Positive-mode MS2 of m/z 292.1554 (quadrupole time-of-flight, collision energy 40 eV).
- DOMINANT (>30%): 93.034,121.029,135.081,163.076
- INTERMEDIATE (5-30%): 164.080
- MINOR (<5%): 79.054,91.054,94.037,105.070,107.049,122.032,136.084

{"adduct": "[M+H]+", "formula": "C16H21NO4", "smiles": "C(=O)(O)C1(C)CCN(C(=O)c2cccc(OCCC)c2)C1"}
